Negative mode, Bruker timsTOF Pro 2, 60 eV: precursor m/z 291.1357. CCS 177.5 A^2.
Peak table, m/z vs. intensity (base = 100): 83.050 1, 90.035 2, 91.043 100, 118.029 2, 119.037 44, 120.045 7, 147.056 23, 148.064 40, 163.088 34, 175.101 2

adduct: [M-H]-
neutral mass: 292.1423
precursor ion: C15H19N2O4-
fragments: 163.088 C9H11N2O-, 148.064 C8H8N2O-, 147.056 C8H7N2O-, 120.045 C7H6NO-, 91.043 C6H5N-
formula: C15H20N2O4
rdbe: 7
groups: carboxylic acid; amide; benzene ring
smiles: c1cc(NC(=O)CC(C)(C)C(=O)O)ccc1C(=O)N(C)C
